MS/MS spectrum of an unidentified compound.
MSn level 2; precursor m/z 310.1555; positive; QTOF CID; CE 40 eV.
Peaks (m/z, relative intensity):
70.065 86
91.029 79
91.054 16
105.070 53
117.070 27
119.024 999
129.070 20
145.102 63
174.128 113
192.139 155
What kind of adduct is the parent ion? [M+H]+. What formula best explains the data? C18H19N3O2. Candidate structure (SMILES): N#Cc1cc(C(=O)N2CCC(c3ccccc3)C(CO)C2)c[nH]1.
